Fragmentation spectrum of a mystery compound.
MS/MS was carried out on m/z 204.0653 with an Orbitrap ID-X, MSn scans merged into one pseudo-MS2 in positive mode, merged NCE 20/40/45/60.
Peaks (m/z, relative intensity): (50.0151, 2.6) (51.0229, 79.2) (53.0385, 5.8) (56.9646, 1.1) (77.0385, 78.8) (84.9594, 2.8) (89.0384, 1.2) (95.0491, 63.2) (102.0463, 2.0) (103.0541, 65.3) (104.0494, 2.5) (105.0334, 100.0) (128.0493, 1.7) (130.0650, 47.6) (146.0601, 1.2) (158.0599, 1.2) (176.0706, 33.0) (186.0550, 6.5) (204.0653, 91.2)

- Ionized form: [M+H]+
- Molecular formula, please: C11H9NO3
- Propose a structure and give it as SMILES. Cc1nc(C(=O)O)c(-c2ccccc2)o1
